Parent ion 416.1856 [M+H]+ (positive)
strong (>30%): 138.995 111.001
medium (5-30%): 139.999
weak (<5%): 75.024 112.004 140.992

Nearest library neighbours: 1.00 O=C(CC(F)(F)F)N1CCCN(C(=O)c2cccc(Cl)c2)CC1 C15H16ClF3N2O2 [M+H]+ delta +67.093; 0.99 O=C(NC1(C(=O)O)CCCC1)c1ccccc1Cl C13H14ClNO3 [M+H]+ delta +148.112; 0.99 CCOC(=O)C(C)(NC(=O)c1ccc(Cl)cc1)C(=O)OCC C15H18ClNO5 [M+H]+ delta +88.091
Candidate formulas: C21H26ClN5O2 (+2.0 ppm), C17H24F3N7S (+4.2 ppm), C11H26FN9O5S (+5.2 ppm); 108 CHNOPSFCl formulas within 10 ppm
What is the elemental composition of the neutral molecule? C21H26ClN5O2
Peak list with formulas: 138.995 C7H4ClO+, 111.001 C6H4Cl+
What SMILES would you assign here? CCn1cnnc1CNC(=O)C1CC2CCCCC2N1C(=O)c1cccc(Cl)c1
MS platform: Bruker timsTOF Pro 2
CE: 60 eV
Collision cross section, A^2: 201.8
